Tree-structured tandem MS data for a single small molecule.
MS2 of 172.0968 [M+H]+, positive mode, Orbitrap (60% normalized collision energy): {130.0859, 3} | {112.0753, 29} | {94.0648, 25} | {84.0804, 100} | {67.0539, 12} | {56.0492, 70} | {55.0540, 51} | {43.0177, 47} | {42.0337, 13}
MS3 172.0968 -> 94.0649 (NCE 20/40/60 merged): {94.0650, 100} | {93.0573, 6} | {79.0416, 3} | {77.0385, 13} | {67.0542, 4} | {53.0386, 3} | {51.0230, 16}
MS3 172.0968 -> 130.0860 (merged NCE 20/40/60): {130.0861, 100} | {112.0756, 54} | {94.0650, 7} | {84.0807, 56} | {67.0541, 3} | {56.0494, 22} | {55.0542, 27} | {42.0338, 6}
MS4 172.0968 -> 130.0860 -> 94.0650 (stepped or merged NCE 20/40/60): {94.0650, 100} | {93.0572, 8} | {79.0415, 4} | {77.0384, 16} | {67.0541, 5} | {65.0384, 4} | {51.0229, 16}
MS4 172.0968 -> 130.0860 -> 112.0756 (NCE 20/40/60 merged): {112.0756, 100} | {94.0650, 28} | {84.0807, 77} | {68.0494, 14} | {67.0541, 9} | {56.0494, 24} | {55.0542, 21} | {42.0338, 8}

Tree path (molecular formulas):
C8H14NO3+ -(C2H6O3)-> C6H8N+
C8H14NO3+ -(C2H2O)-> C6H12NO2+ -(H4O2)-> C6H8N+
C8H14NO3+ -(C2H2O)-> C6H12NO2+ -(H2O)-> C6H10NO+
Molecular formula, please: C8H13NO3
Please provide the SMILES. CC(=O)N1CCC(C(=O)O)CC1
